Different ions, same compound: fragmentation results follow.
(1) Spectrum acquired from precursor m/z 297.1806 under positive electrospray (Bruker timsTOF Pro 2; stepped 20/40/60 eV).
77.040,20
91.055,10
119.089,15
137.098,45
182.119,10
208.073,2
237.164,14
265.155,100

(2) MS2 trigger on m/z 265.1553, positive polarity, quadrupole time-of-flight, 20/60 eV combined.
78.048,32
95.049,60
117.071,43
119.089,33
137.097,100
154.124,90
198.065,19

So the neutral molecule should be 296.1733 from 297.1806 as [M+H]+, 296.1742 from 265.1553 as [M+H-CH3OH]+.
formula: C15H24N2O4
fragments: from the [M+H-CH3OH]+ precursor, 154.124 C9H16NO+, 137.097 C9H13O+, 117.071 C9H9+, 95.049 C6H7O+, 78.048 C6H6+
smiles: COC(=O)CCC1NC(=O)C(CC2CCCC2)CNC1=O
name: methyl 3-[(2R)-6-(cyclopentylmethyl)-3,7-dioxo-1,4-diazepan-2-yl]propanoate
